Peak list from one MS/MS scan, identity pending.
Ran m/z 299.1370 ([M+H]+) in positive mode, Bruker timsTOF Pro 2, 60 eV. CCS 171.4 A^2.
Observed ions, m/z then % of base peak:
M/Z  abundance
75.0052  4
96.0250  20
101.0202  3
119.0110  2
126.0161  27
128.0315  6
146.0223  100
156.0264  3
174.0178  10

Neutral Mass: 298.1293
Precursor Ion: C15H18F3N2O+
Fragments: 174.0178 C7H3F3NO+, 146.0223 C6H3F3N+
Formula: C15H17F3N2O
Rdbe: 7
Groups: amide, pyridine, pyrrolidine, trifluoromethyl
Smiles: O=C(c1ccc(C(F)(F)F)nc1)N1CCC(CC2CC2)C1
